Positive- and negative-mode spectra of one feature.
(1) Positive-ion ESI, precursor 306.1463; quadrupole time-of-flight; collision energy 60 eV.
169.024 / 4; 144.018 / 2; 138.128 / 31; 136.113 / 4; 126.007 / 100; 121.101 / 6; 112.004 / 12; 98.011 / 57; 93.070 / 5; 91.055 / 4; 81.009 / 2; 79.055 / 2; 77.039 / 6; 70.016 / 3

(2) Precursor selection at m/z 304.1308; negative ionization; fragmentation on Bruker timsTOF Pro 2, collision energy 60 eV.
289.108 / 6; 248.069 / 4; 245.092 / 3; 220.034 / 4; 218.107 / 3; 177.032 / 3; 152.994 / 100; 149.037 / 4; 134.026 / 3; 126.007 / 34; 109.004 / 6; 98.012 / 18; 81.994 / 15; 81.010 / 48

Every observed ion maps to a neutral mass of 305.1390 from 306.1463 as [M+H]+, 305.1381 from 304.1308 as [M-H]-.
1. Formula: C15H19N3O4
2. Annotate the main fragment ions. from the [M-H]- precursor, 152.994 C5HN2O4-, 126.007 C4H2N2O3-, 109.004 C4HN2O2-, 98.012 C3H2N2O2-, 81.010 C3HN2O-
3. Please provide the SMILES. c1(=O)[nH]c(=O)[nH]c(C(=O)N2CC3C4CCC(C4)C3C2)c1OC
